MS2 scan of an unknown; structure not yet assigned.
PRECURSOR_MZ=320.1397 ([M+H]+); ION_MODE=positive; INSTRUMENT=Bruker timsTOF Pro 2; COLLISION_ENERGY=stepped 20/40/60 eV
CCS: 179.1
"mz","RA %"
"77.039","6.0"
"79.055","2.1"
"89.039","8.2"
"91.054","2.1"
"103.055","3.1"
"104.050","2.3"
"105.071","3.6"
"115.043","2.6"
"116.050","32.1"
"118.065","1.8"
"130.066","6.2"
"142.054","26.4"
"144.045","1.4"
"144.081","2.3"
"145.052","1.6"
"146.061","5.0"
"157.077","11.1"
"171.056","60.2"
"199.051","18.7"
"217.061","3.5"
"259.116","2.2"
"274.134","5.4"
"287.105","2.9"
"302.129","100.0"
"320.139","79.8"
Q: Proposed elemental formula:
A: C19H17N3O2
Q: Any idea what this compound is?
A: N-(2,5-dimethylphenyl)-4-oxo-1-phenyl-1,4-dihydropyridazine-3-carboxamide
Q: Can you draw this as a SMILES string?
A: Cc1ccc(C)c(NC(=O)c2nn(-c3ccccc3)ccc2=O)c1
